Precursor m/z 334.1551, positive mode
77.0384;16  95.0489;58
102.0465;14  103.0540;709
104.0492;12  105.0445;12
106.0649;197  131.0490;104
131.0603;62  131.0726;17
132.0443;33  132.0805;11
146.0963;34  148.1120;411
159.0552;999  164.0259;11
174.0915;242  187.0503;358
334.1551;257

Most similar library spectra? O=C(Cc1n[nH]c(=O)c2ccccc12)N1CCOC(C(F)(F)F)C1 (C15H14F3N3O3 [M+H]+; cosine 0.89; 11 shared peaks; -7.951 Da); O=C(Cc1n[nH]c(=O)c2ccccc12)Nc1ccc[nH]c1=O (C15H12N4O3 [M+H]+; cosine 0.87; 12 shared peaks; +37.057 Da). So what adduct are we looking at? [M+H]+. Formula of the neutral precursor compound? C20H19N3O2. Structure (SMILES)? c1cccc2c(=O)[nH]nc(CC(=O)N3CC(C)Cc4ccccc43)c12. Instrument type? Orbitrap ID-X. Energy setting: merged NCE 20/30/60.
